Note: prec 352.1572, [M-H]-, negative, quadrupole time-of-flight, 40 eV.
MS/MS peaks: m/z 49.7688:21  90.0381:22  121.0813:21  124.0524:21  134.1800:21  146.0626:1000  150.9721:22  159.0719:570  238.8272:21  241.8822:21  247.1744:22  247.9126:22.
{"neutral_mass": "353.1627", "precursor_ion": "C21H22NO4-", "fragments": "159.0719 C10H9NO-; 146.0626 C9H8NO-", "formula": "C21H23NO4", "rdbe": "11", "groups": "carboxylic acid; amide; methoxy; benzene ring; piperidine", "name": "1-[2-(methoxymethyl)benzoyl]-4-phenylpiperidine-4-carboxylic acid", "smiles": "COCc1ccccc1C(=O)N1CCC(C(=O)O)(c2ccccc2)CC1"}
